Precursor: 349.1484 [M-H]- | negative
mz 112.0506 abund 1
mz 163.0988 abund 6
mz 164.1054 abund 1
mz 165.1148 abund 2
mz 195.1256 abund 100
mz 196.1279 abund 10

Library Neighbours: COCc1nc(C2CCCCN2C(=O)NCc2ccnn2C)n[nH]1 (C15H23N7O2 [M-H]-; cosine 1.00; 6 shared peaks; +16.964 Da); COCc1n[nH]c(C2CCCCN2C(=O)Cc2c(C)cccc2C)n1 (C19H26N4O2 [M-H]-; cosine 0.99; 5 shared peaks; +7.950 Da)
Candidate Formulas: C17H20F2N4O2 (+0.7 ppm), C18H29Cl2FO (-6.5 ppm), C13H26ClF3N2O3 (-7.8 ppm), C9H21F3N6O5 (+8.9 ppm), C16H22N4O5 (-9.5 ppm); 60 CHNOPSFCl formulas within 10 ppm
Formula: C17H20F2N4O2
Precursor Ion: C17H19F2N4O2-
Fragments: 195.1256 C9H15N4O-; 163.0988 C8H11N4-
Smiles: COCc1n[nH]c(C2CCCCN2C(=O)Cc2ccc(F)cc2F)n1
Name: 2-(2,4-difluorophenyl)-1-{2-[3-(methoxymethyl)-1H-1,2,4-triazol-5-yl]piperidin-1-yl}ethan-1-one
Instrument: Bruker timsTOF Pro 2
Collision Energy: 40 eV
Ccs: 181.9
